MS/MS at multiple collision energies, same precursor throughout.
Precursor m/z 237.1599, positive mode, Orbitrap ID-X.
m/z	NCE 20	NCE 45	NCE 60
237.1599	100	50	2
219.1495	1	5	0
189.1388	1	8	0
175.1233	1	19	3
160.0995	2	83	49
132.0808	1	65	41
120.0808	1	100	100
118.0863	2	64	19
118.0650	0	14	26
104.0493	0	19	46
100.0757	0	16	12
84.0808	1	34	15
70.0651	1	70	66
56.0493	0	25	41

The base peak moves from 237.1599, C13H21N2O2+, at the lowest energy to 120.0808, C8H10N+, at the highest.
Q: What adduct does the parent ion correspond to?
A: [M+H]+
Q: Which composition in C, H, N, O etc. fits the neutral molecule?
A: C13H20N2O2
Q: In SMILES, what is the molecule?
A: OCC(O)CN1CCN(c2ccccc2)CC1
